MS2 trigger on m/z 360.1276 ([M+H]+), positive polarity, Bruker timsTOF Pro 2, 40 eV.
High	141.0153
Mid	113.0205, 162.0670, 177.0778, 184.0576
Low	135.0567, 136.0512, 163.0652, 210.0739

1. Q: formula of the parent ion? C17H16F2N5O2+
2. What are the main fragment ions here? 210.0739 C11H10F2NO+, 184.0576 C9H8F2NO+, 141.0153 C7H3F2O+, 113.0205 C6H3F2+
3. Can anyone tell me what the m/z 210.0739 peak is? C11H10F2NO+
4. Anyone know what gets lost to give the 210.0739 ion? C6H6N4O
5. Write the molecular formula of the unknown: C17H15F2N5O2
6. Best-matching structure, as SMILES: Cc1noc2ncnc(N3CCN(C(=O)c4c(F)cccc4F)CC3)c12
